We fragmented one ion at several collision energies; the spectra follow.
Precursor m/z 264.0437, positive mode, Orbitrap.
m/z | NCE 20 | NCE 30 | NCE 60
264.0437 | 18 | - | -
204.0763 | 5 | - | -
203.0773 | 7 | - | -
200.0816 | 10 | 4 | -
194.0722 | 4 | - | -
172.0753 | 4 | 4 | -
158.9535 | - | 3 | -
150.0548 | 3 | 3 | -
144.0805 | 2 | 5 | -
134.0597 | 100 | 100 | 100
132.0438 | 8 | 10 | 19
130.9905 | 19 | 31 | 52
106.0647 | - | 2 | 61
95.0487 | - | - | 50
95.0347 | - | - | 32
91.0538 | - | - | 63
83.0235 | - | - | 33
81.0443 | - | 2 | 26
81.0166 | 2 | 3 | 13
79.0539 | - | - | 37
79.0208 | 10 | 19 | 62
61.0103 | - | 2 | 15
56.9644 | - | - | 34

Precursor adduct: [M+H-H2O]+. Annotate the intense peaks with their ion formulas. 134.0597 C8H8NO+; 132.0438 C8H6NO+; 130.9905 C3H3N2O2S+; 106.0647 C7H8N+; 95.0487 C6H7O+; 91.0538 C7H7+; 79.0539 C6H7+. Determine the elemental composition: C11H11N3O4S. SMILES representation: CN(c1ccccc1C(=O)O)S(=O)(=O)c1cn[nH]c1. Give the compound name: 2-(N-methyl-1H-pyrazole-4-sulfonamido)benzoic acid.
